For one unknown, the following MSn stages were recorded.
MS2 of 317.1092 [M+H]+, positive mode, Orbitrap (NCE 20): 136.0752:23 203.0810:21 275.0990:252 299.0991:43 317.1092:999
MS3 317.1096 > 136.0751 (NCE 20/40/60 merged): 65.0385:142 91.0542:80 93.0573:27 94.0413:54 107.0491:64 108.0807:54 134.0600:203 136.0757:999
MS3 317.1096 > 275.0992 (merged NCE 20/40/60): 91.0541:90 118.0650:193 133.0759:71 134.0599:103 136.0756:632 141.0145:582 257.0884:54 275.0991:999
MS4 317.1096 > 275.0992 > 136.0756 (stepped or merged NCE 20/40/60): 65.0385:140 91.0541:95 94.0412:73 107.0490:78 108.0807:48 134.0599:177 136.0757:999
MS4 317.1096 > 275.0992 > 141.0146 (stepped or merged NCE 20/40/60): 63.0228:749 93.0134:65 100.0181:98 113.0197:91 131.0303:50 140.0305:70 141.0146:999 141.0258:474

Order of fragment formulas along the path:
C17H15F2N2O2+ -(C2H2O)-> C15H13F2N2O+ -(C8H10N2)-> C7H3F2O+
FORMULA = C17H14F2N2O2
SMILES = c1cc2c(cc1NC(=O)c1c(F)cccc1F)N(C(C)=O)CC2
